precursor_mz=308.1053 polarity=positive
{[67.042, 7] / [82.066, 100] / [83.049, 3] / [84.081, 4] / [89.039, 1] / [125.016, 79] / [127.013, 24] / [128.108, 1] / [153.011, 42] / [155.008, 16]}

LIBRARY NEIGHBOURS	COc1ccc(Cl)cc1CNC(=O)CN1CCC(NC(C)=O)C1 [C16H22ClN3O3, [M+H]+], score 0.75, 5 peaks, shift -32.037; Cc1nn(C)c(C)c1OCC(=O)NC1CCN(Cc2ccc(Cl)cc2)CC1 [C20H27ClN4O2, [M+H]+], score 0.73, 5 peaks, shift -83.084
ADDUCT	[M+H-H2O]+
NEUTRAL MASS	325.1081
FORMULA	C16H20ClNO4
SMILES	CCOC1CC(O)(CNC(=O)C2COc3ccc(Cl)cc32)C1
INSTRUMENT	Bruker timsTOF Pro 2
COLLISION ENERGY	40 eV
CCS	166.6
